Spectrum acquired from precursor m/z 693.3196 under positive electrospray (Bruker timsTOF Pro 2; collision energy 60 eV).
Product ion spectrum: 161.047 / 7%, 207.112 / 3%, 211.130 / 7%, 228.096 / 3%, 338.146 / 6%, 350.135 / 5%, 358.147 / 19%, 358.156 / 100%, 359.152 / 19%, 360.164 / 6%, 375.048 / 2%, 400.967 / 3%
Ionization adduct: [2M+Na]+. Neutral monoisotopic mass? 335.1645. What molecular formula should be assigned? C17H22FN3O3. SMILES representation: Cc1noc(C)c1CN1CC(F)CC1CNC(=O)c1ccoc1C.
